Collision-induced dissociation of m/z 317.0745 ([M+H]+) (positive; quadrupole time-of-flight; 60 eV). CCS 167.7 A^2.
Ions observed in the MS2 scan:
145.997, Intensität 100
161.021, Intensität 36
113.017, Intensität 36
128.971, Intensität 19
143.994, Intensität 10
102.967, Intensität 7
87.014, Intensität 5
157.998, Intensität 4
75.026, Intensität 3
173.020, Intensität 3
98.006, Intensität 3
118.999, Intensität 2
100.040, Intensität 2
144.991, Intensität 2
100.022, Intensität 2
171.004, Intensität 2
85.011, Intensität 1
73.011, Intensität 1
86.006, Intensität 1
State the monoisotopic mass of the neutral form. 316.0664. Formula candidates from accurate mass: C11H16N4O3S2 (+2.7 ppm), C7H15F2N6O2PS (-3.4 ppm), C13H14F2N2O3S (-6.6 ppm); 76 CHNOPSFCl formulas within 10 ppm. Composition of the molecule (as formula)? C11H16N4O3S2. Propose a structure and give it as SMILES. CSc1sc(NC(=O)CNC(=O)CNC(C)=O)nc1C.
